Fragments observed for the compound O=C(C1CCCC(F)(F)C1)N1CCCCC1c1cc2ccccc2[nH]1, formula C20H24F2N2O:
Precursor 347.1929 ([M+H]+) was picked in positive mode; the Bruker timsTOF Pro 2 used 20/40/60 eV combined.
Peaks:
# High (over 30%)
84.081 [C5H10N+]	184.112 [C13H14N+]	230.135 [C12H18F2NO+]
# Mid (5 to 30%)
99.061 [C6H8F+]	70.065 [C4H8N+]	347.193 [C20H25F2N2O+]	130.066 [C9H8N+]	156.081 [C11H10N+]	216.120 [C11H16F2NO+]	143.073 [C10H9N+]	169.089 [C12H11N+]	168.081 [C12H10N+]	79.054 [C6H7+]	119.067 [C6H9F2+]	182.097 [C13H12N+]
# Low (up to 5%)
129.070 [C10H9+]
CCS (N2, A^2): 180.4
